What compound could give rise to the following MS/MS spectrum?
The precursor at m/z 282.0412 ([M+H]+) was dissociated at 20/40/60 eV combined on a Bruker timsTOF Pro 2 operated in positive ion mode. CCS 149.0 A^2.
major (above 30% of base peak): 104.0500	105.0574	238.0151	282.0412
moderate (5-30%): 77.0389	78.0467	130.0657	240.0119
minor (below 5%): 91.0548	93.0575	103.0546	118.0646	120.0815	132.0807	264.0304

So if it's [M+H]+, the molecule itself is 282.0412 - 1.0073 = 281.0339 Da.
Accurate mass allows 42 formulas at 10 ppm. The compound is C10H10F3NO3S (+2.0 ppm, 5 rings plus double bonds).
Fragment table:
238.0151 C8H7F3NO2S+, loss of C2H4O
105.0574 C7H7N+, loss of C3H4F3O3S
104.0500 C7H6N+, loss of C3H5F3O3S
93.0575 C6H7N+, loss of C4H4F3O3S
78.0467 C6H6+, loss of C4H5F3NO3S
77.0389 C6H5+, loss of C4H6F3NO3S; phenyl
Portions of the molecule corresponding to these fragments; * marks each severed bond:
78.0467 *c1ccccc1*
77.0389 *c1ccccc1*
In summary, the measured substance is O=S(=O)(c1ccccc1N1CC(O)C1)C(F)(F)F, of composition C10H10F3NO3S.
